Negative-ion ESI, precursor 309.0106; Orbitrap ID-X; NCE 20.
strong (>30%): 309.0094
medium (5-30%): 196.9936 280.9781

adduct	[M-H]-
candidate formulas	C13H11ClN2O3S (0.0 ppm), C10H5F2N6O2P (-0.3 ppm), C11H13ClF2N2S2 (+0.7 ppm), C10H14O7S2 (-0.7 ppm), C9HF3N8O2 (+1.4 ppm); 50 CHNOPSFCl formulas within 5 ppm
formula	C13H11ClN2O3S
fragments	280.9781 C11H6ClN2O3S-
rdbe	9
smiles	Cc1ccc(Cl)c2sc(NC(=O)C3=COCCO3)nc12
